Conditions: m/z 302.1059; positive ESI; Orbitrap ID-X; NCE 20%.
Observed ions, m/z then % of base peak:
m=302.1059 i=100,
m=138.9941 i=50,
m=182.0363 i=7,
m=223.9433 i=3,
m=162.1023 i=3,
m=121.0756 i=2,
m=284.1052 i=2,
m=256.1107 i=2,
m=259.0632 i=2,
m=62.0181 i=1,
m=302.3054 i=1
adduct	[M+H]+
neutral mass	301.0982
formula	C16H16ClN3O
precursor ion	C16H17ClN3O+
groups	amide; benzene ring; pyridine; piperazine; aryl chloride
smiles	O=C(c1ccccc1Cl)N1CCN(c2ccccn2)CC1
